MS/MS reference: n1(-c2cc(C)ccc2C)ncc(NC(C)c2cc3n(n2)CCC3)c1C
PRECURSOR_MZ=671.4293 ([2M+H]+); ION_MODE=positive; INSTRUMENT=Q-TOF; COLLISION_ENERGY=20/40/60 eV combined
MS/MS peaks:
107.062: 6, 135.093: 62, 146.098: 5, 158.094: 6, 185.104: 11, 202.125: 3, 202.135: 23, 319.196: 4, 336.217: 100
